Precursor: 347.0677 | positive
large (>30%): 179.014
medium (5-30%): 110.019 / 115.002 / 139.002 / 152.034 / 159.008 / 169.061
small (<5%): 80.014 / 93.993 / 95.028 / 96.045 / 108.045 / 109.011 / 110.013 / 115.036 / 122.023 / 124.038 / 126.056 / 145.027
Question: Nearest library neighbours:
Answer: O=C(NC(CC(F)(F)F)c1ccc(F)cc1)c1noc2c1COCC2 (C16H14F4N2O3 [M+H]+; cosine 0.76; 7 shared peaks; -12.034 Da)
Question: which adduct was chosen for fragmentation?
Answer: [M+H]+
Question: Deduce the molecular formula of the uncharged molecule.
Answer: C14H13F3N2O3S
Question: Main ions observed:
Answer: 169.061 C7H9N2O3+; 152.034 C7H6NO3+; 139.002 C7H4FS+; 115.002 C5H4FS+; 110.019 C6H6S+; 108.045 C6H6NO+
Question: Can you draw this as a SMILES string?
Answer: CC(NC(=O)c1noc2c1COCC2)c1csc(C(F)(F)F)c1
Question: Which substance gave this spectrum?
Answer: N-{1-[5-(trifluoromethyl)thiophen-3-yl]ethyl}-4H,6H,7H-pyrano[3,4-d][1,2]oxazole-3-carboxamide
Question: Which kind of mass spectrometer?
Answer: Bruker timsTOF Pro 2
Question: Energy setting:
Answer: stepped 20/40/60 eV
Question: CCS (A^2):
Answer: 176.7
